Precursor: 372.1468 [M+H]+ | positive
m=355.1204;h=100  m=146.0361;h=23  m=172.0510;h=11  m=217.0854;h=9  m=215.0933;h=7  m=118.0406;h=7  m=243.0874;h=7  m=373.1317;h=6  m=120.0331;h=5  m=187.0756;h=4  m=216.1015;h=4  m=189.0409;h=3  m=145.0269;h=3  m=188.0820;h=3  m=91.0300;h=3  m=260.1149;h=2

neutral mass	371.1394
formula	C18H18FN5O3
fragments	355.1204 C18H16FN4O3+, 243.0874 C12H11N4O2+, 189.0409 C8H5N4O2+
smiles	CCC(CNC(=O)c1ccnc2c(C(N)=O)cnn12)Oc1ccccc1F
instrument	Bruker timsTOF Pro 2
collision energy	20/40/60 eV combined
ccs	188.7
